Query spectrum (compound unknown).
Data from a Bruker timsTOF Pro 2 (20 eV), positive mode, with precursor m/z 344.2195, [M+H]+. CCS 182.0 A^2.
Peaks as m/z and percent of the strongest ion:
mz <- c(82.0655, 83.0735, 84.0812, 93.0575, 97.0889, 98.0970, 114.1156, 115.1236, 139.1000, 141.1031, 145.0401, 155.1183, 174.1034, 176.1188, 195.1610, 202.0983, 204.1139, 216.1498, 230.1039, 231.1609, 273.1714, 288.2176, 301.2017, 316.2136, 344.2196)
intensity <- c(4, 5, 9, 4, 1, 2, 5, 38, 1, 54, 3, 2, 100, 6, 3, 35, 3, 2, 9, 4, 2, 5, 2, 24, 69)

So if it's [M+H]+, the molecule itself is 344.2195 - 1.0073 = 343.2122 Da.
Formula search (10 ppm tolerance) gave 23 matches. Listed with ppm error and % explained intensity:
C17H25N7O +0.5 ppm, 100%
C14H26FN7O2 -2.8 ppm, 83%
C21H29NO3 -7.3 ppm, 56%
C17H30FN3OS +8.3 ppm, 87%
Scoring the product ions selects C17H25N7O (mass error +0.5 ppm, RDBE 9).
With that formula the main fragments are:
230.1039 C11H12N5O+, loss of C6H14N2
141.1031 C7H13N2O+, loss of C10H13N5
115.1236 C6H15N2+, loss of C11H11N5O
84.0812 C5H10N+, loss of C12H16N6O
83.0735 C5H9N+, loss of C12H17N6O
Product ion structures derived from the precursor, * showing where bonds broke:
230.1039 *C(=O)C(CC)Nc1nnnn1-c1ccccc1
141.1031 *C(=O)N1CCC(CNC)C1
115.1236 *N1CCC(CNC)C1
83.0735 *CC1CCN(*)C1
Record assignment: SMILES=CCC(Nc1nnnn1-c1ccccc1)C(=O)N1CCC(CNC)C1; formula=C17H25N7O
